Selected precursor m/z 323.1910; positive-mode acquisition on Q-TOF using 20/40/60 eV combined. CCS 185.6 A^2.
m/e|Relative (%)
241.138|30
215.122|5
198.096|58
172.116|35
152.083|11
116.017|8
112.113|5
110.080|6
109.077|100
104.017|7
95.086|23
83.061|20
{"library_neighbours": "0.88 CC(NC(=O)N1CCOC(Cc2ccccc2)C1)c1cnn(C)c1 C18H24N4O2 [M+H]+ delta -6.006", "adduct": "[M+H]+", "neutral_mass": "322.1827", "formula": "C16H26N4OS", "precursor_ion": "C16H27N4OS+", "smiles": "n1(C)cc(C(C)NC(=O)N2CCSC3(CCCCC3)C2)cn1"}
